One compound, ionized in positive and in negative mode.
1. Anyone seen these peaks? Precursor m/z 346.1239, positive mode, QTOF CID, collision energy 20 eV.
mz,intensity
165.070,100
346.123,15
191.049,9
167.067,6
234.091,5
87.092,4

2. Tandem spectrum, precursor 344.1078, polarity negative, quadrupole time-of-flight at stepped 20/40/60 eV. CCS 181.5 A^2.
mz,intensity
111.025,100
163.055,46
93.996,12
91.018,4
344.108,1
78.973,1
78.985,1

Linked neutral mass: 345.1166 from 346.1239 as [M+H]+; 345.1151 from 344.1078 as [M-H]-
Q: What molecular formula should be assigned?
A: C14H20FN3O4S
Q: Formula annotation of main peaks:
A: from the [M+H]+ precursor, 234.091 C8H16N3O3S+, 87.092 C4H11N2+
Q: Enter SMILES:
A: CS(=O)(=O)N1CCN(C(=O)NCCOc2ccc(F)cc2)CC1
